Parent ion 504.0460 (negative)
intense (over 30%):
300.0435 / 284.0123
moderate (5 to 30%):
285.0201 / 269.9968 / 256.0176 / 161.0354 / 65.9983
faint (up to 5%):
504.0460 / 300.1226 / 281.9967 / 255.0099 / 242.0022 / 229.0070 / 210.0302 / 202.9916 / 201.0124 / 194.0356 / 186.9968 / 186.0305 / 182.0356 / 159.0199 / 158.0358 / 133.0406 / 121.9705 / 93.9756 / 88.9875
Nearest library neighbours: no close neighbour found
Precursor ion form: [M+Cl]-
Formula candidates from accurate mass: C22H19N3O5S2 (0.0 ppm), C19H12FN7O7 (-3.5 ppm), C15H16N7O9P (+4.0 ppm); 189 CHNOPSFCl formulas within 5 ppm
Empirical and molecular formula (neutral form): C22H19N3O5S2
Name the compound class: Organoheterocyclic compounds > Benzimidazoles
Functional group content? sulfone; methoxy; nitrile; benzene ring; thiophene; imidazole
Assigned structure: COc1cc2ncn(-c3cc(OCc4ccccc4S(C)(=O)=O)c(C#N)s3)c2cc1OC
Instrument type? Orbitrap ID-X, MSn scans merged into one pseudo-MS2
CE: stepped or merged NCE 15/20/40/60
